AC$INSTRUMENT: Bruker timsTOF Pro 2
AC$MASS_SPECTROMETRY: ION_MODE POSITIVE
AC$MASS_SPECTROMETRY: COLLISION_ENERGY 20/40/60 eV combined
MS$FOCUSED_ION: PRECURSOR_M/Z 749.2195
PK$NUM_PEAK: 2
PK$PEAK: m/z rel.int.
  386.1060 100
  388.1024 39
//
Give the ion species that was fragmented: [2M+Na]+
Neutral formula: C18H19ClFN3O2
